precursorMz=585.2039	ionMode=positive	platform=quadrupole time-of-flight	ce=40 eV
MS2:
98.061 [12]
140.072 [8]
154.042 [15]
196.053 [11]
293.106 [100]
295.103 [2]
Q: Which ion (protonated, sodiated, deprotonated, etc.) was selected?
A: [2M+H]+
Q: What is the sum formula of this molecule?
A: C15H17ClN2O2
Q: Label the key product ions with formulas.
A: 196.053 C10H11ClNO+; 154.042 C8H9ClN+; 98.061 C5H8NO+
Q: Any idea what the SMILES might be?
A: O=C1CCCC(CC(=O)N2CCc3ccc(Cl)cc32)N1
